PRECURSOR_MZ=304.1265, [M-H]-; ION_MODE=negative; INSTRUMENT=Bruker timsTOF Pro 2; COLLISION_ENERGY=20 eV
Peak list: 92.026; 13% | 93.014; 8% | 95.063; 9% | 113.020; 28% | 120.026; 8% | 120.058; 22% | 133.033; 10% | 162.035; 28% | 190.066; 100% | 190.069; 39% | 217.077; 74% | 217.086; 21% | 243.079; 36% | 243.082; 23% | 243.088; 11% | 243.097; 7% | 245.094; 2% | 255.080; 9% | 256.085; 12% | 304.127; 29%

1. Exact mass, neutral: 305.1340
2. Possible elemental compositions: C16H17F2N3O (-0.6 ppm), C13H24ClN3OS (+3.0 ppm), C13H18F3N3O2 (-4.4 ppm), C9H14F3N9 (+4.4 ppm); 27 CHNOPSFCl formulas within 10 ppm
3. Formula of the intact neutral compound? C16H17F2N3O
4. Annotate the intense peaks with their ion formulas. 255.080 C14H10FN3O-; 243.082 C13H10FN3O-; 190.069 C11H9FNO-; 133.033 C8H4FN-; 113.020 C6H3F2-; 93.014 C6H2F-
5. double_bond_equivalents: 9
6. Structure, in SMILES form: CCn1cc(C(=O)NC(c2cc(F)ccc2F)C2CC2)cn1
